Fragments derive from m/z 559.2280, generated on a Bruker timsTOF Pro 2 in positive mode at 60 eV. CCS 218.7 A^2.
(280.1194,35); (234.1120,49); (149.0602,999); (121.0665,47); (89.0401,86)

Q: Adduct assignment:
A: [2M+H]+
Q: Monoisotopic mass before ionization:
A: 279.1107
Q: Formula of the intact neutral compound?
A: C14H17NO5
Q: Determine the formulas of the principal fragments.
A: 280.1194 C14H18NO5+; 234.1120 C13H16NO3+; 149.0602 C9H9O2+; 121.0665 C8H9O+; 89.0401 C7H5+
Q: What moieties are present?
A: carboxylic acid, amide, methoxy, benzene ring, morpholine
Q: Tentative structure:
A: COCc1ccc(C(=O)N2CCOC(C(=O)O)C2)cc1
